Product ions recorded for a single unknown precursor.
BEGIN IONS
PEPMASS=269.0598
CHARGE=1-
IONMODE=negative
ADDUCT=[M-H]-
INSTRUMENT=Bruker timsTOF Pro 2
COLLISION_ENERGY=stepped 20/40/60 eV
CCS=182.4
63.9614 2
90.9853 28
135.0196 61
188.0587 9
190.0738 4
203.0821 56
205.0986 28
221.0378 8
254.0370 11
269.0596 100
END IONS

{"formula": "C11H14N2O4S", "smiles": "COc1ccc(NC(=O)C2CCS(=O)(=O)C2)cn1"}
